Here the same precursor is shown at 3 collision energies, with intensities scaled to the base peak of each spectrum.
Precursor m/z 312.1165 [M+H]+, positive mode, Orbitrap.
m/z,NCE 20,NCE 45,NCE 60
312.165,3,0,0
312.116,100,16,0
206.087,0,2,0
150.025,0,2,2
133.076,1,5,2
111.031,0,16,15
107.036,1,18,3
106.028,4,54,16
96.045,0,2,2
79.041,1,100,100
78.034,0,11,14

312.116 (C17H18N3OS+) dominates at low energy and 79.041 (C5H5N+) at high energy.
Label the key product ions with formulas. 107.036 C6H5NO+, 106.028 C6H4NO+, 79.041 C5H5N+, 78.034 C5H4N+. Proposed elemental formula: C17H17N3OS. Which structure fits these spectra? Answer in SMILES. CCC1CCc2c(sc(NC(=O)c3ccncc3)c2C#N)C1. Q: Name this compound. N-(3-cyano-6-ethyl-4,5,6,7-tetrahydro-1-benzothiophen-2-yl)pyridine-4-carboxamide.
